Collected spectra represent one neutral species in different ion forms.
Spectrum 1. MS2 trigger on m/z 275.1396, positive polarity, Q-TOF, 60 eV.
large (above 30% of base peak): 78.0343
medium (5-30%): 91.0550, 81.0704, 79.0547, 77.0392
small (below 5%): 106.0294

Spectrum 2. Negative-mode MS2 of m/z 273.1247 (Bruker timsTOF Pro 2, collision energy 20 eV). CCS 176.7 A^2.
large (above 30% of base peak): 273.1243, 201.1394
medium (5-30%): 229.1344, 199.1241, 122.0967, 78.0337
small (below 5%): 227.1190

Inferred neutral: 274.1323 from 275.1396 as [M+H]+, 274.1320 from 273.1247 as [M-H]-
Formula	C15H18N2O3
Fragments	from the [M+H]+ precursor, 91.0550 C7H7+, 81.0704 C6H9+, 79.0547 C6H7+, 78.0343 C5H4N+, 77.0392 C6H5+
Smiles	O=C(O)C1CC2CCCCC2N1C(=O)c1ccccn1
